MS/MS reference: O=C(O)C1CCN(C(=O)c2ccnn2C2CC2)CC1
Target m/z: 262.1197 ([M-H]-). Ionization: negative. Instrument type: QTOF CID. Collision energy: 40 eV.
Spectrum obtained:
{"MZ": [67.031,80.051,107.060,110.062,178.098], "i": [100,15,3,2,22], "annotation": ["C3H3N2-","C5H6N-","C6H7N2-","C6H8NO-","C9H12N3O-"]}
CCS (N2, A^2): 167.0
